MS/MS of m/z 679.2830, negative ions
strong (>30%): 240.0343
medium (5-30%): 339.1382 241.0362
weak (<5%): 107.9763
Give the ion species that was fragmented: [2M-H]-
Molecular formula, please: C16H24N2O4S
Proposed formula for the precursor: C32H47N4O8S2-
Annotate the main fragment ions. 339.1382 C16H23N2O4S-; 240.0343 C10H10NO4S-
Index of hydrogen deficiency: 6
Inferred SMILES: CC1CCCCN1S(=O)(=O)NCC(Cc1ccccc1)C(=O)O
Which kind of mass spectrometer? Bruker timsTOF Pro 2
Which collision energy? 40 eV
Collision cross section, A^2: 251.5
